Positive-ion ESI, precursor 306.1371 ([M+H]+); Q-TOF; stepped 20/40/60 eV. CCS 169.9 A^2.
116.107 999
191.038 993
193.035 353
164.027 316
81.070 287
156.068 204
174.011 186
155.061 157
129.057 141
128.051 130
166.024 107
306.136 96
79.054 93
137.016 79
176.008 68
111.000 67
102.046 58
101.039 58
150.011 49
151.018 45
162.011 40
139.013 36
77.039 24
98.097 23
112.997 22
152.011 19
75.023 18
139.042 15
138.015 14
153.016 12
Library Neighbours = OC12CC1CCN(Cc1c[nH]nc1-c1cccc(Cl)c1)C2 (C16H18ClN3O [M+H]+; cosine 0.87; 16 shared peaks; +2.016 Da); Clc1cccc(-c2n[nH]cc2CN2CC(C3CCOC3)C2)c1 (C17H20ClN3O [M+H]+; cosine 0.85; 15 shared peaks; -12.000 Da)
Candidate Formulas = C11H17F2N5O3 (-0.4 ppm), C16H20ClN3O (+1.1 ppm), C15H25Cl2NO (-4.9 ppm), C11H20ClF4N3 (+5.4 ppm); 32 CHNOPSFCl formulas within 10 ppm
Formula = C16H20ClN3O
Precursor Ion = C16H21ClN3O+
Fragments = 191.038 C10H8ClN2+; 174.011 C10H5ClN+; 156.068 C10H8N2+; 116.107 C6H14NO+; 81.070 C6H9+
Diagnostic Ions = 77.039 = phenyl
Groups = alcohol; secondary amine; benzene ring; pyrazole; aryl chloride
Name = {1-[({[3-(4-chlorophenyl)-1H-pyrazol-4-yl]methyl}amino)methyl]cyclobutyl}methanol
Smiles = OCC1(CNCc2c[nH]nc2-c2ccc(Cl)cc2)CCC1
